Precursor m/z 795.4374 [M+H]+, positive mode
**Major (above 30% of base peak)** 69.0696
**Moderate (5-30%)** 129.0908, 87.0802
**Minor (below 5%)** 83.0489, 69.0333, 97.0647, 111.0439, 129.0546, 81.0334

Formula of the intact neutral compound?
C38H66O17
Fragment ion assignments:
129.0908 C7H13O2+, 87.0802 C5H11O+, 69.0696 C5H9+
Structural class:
Organic acids and derivatives > Carboxylic acids and derivatives > Hexacarboxylic acids and derivatives
Assigned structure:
CCC(C)C(OC(C)=O)C(=O)OC(C(=O)OC(C(=O)OC(C(=O)OC(C(=O)OCC(O)C(O)C(O)C(O)CO)C(C)CC)C(C)CC)C(C)CC)C(C)CC
Which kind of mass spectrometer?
Orbitrap ID-X
Which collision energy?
NCE 60%
